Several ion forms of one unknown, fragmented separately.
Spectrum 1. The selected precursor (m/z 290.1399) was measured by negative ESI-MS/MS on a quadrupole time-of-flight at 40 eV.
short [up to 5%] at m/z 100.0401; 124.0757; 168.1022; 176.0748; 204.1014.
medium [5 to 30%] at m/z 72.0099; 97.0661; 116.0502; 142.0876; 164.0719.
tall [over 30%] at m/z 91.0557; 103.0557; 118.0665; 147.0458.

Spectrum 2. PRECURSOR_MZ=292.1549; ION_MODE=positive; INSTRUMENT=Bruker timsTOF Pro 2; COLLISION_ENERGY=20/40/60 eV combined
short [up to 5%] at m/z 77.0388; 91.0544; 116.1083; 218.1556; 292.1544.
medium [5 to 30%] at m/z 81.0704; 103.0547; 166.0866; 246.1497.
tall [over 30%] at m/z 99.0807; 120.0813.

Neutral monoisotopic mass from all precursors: 291.1472 from 290.1399 as [M-H]-, 291.1476 from 292.1549 as [M+H]+.
Question: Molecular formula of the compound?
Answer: C16H21NO4
Question: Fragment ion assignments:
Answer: from the [M+H]+ precursor, 246.1497 C15H20NO2+, 166.0866 C9H12NO2+, 120.0813 C8H10N+, 103.0547 C8H7+, 99.0807 C6H11O+
Question: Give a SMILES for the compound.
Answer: CC1CC(C)C(C(=O)NC(Cc2ccccc2)C(=O)O)O1
Question: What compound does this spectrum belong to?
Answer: (2R)-2-[(3,5-dimethyloxolan-2-yl)formamido]-3-phenylpropanoic acid
